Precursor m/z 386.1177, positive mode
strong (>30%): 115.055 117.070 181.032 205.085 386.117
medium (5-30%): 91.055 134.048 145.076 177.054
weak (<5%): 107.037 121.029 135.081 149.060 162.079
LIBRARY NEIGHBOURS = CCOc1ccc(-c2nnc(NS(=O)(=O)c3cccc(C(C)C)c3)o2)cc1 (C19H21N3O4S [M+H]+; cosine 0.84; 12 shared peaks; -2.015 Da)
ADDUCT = [M+H]+
FORMULA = C19H19N3O4S
FRAGMENTS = 181.032 C9H9O2S+, 134.048 C7H6N2O+, 117.070 C9H9+, 115.055 C9H7+, 91.055 C7H7+
DIAGNOSTIC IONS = 91.055 = benzyl/tropylium
SMILES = CCOc1ccc(-c2nnc(NS(=O)(=O)c3ccc4c(c3)CCC4)o2)cc1
INSTRUMENT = Bruker timsTOF Pro 2
COLLISION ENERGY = 20/40/60 eV combined
CCS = 199.1
